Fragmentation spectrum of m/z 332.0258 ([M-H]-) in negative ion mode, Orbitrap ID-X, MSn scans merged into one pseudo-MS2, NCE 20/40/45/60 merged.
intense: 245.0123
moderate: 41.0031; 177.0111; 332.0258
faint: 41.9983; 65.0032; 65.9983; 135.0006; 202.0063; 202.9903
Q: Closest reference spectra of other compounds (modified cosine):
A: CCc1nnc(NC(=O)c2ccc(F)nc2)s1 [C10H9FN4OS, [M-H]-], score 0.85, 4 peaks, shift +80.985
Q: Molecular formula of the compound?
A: C15H12ClN3O2S
Q: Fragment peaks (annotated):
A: 202.9903 C11H4ClO2-, 177.0111 C10H6ClO-
Q: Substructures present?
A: amide; benzene ring; furan; aryl chloride
Q: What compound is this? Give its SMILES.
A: CCc1nnc(NC(=O)c2ccc(-c3ccccc3Cl)o2)s1
Q: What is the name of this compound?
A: 5-(2-chlorophenyl)-N-(5-ethyl-1,3,4-thiadiazol-2-yl)furan-2-carboxamide
